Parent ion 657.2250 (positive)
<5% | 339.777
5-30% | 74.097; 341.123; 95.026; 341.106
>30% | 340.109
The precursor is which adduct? [2M+Na]+. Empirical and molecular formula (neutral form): C16H16FN3O3. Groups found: carboxylic acid; amide; benzene ring; pyrazole; aryl fluoride. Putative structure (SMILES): O=C(O)c1ccc(F)c(NC(=O)c2ccn(C3CCCC3)n2)c1. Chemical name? 3-(1-cyclopentyl-1H-pyrazole-3-amido)-4-fluorobenzoic acid. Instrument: Bruker timsTOF Pro 2. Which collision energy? 60 eV. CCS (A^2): 252.9.
